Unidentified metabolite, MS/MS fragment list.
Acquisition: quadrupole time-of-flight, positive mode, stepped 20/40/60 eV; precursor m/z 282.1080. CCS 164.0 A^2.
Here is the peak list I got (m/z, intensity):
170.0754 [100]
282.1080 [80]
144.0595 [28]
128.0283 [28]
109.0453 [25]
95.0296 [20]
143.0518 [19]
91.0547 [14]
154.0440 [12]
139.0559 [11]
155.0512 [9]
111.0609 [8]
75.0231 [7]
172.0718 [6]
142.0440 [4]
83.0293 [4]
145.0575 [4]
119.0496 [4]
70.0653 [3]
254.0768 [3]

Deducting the [M+H]+ adduct from the precursor gives 282.1080 - 1.0073 = 281.1007 Da.
Mass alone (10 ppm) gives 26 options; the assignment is C13H16FN3OS, error +3.2 ppm, RDBE 7.
Diagnostic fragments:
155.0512 C8H11OS+, loss of C5H6FN3
144.0595 C5H10N3S+, loss of C8H7FO
139.0559 C8H8FO+, loss of C5H9N3S
111.0609 C7H8F+, loss of C6H9N3OS
109.0453 C7H6F+, loss of C6H11N3OS; fluorobenzyl
95.0296 C6H4F+, loss of C7H13N3OS
91.0547 C7H7+, loss of C6H10FN3OS
Record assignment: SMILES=n1nc(SCCOc2ccc(F)cc2)[nH]c1C(C)C; formula=C13H16FN3OS
